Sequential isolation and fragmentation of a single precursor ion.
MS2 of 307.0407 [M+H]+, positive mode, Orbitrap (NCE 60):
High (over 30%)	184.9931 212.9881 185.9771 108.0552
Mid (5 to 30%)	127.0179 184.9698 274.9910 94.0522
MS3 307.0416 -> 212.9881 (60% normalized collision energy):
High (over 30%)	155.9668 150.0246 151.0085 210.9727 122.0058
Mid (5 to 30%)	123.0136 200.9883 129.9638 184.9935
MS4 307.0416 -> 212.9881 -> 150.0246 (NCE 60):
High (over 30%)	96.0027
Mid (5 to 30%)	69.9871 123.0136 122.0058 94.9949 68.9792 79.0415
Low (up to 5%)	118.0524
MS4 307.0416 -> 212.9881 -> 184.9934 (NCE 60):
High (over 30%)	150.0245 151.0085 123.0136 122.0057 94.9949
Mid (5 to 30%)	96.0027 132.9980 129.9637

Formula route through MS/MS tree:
C13H12ClN4OS+ -(C5H6N2)-> C8H6ClN2OS+ -(CClO)-> C7H6N2S+
C13H12ClN4OS+ -(C5H6N2)-> C8H6ClN2OS+ -(CO)-> C7H6ClN2S+
formula: C13H11ClN4OS
smiles: COc1ccc(Cl)c2sc(NCc3ncccn3)nc12
